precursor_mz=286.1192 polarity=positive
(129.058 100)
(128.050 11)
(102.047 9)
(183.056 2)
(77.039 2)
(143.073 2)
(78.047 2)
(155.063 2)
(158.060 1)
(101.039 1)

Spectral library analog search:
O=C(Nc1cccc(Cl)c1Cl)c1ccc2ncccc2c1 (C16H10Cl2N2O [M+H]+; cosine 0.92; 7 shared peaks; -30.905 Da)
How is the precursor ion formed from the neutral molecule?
[M+H]+
Monoisotopic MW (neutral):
285.1113
Possible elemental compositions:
C7H17ClFN7O2 (+1.0 ppm), C15H15N3O3 (+2.0 ppm), C12H22ClF2NS (-3.6 ppm), C9H17F2N3O5 (-6.0 ppm), C9H20ClN3O5 (+9.7 ppm); 29 CHNOPSFCl formulas within 10 ppm
So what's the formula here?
C15H15N3O3
Which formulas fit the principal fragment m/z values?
129.058 C9H7N+, 128.050 C9H6N+
Functional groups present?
amide; benzene ring; pyridine; morpholine
Putative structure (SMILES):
NC(=O)C1COCCN1C(=O)c1ccc2ncccc2c1
Which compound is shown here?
4-(quinoline-6-carbonyl)morpholine-3-carboxamide
MS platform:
Bruker timsTOF Pro 2
Energy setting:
60 eV
Collision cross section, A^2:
168.1
